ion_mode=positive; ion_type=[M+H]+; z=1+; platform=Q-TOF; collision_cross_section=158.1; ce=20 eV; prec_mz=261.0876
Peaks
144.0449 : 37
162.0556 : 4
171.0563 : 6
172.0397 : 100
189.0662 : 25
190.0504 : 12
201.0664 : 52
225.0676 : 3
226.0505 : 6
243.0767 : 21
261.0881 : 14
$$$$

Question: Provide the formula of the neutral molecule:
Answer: C13H12N2O4
Question: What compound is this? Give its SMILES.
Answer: c1cccc2cc(C(=O)NCCC(=O)O)[nH]c(=O)c12
Question: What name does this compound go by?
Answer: 3-[(1-oxo-1,2-dihydroisoquinolin-3-yl)formamido]propanoic acid
